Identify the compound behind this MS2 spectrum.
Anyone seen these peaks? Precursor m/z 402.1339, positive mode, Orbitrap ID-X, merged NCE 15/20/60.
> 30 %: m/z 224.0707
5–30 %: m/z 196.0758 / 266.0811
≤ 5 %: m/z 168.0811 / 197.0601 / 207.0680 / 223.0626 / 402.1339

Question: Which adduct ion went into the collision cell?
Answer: [M+H]+
Question: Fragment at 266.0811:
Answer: C16H12NO3+
Question: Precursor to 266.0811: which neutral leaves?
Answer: C8H8O2
Question: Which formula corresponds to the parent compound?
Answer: C24H19NO5
Question: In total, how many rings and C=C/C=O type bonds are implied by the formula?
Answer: 16
Question: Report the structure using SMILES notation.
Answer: CC(=O)Oc1ccc(C2(c3ccc(OC(C)=O)cc3)C(=O)Nc3ccccc32)cc1
Question: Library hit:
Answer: Oxyphenisatin acetate
